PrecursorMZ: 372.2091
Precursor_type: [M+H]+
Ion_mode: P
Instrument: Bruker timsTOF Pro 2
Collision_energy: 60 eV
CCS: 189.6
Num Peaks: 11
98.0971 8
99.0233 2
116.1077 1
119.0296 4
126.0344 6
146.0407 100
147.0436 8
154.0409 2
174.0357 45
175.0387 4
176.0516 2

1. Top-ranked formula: C21H26FN3O2
2. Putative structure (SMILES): O=C(c1cnc2ccc(F)cc2c1)N1CCC(OCCN2CCCC2)CC1
3. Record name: 6-fluoro-3-{4-[2-(pyrrolidin-1-yl)ethoxy]piperidine-1-carbonyl}quinoline
